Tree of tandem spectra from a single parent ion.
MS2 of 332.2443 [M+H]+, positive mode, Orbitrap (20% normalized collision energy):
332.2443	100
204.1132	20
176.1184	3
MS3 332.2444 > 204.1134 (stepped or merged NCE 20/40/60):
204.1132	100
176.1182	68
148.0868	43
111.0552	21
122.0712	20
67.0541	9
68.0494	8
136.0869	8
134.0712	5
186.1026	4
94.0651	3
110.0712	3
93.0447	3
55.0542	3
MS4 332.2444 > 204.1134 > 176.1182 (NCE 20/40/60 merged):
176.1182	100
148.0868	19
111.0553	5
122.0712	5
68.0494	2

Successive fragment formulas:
C18H30N5O+ -(C7H16N2)-> C11H14N3O+ -(CO)-> C10H14N3+
Formula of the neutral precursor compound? C18H29N5O
Assigned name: 4-METHYL-2-[3-(4-PROPYLPIPERAZINE-1-CARBONYL)PIPERIDIN-1-YL]PYRIMIDINE
Report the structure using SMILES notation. CCCN1CCN(C(=O)C2CCCN(c3nccc(C)n3)C2)CC1
